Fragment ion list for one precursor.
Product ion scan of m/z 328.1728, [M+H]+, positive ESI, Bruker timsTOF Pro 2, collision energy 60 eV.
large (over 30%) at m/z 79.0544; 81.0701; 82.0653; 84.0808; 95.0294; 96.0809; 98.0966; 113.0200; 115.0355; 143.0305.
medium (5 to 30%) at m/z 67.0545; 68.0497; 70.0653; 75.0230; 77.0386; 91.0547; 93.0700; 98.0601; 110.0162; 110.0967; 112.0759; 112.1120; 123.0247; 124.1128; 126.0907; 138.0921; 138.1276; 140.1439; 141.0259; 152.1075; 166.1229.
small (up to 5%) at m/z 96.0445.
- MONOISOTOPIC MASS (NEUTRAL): 327.1646
- Best-matching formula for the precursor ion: C17H24F2NO3+
- Lost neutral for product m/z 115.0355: C11H19NO3
- What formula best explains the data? C17H23F2NO3
- Anyone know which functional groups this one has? amide; alcohol; benzene ring; aryl fluoride
- Output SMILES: CC(O)CC1CCCCCN1C(=O)COc1ccc(F)cc1F
